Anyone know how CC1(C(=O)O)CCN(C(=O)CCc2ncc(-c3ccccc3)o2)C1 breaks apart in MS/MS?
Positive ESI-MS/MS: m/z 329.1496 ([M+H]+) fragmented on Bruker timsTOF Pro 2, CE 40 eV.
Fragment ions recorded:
peak_list = {103.055: 39, 117.071: 5, 158.061: (100, "C10H8NO+"), 172.077: (7, "C11H10NO+"), 200.071: (41, "C12H10NO2+")}
CCS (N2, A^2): 181.1
